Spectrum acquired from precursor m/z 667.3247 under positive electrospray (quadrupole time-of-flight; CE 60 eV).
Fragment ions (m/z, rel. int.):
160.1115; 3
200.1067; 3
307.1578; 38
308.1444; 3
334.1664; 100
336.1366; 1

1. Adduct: [2M+H]+
2. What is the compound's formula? C19H19N5O
3. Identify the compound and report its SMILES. CC1CCCN(C(=O)c2ccc(-n3cncn3)nc2)c2ccccc21
